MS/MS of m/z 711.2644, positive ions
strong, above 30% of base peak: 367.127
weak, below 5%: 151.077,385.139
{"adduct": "[2M+Na]+", "formula": "C18H20N2O5", "fragments": "367.127 C18H20N2NaO5+", "smiles": "COc1ccc(CN(C)C(=O)c2ccc(C(=O)O)c(C)n2)c(OC)c1", "instrument": "Bruker timsTOF Pro 2", "collision_energy": "40 eV", "ccs": "265.2"}
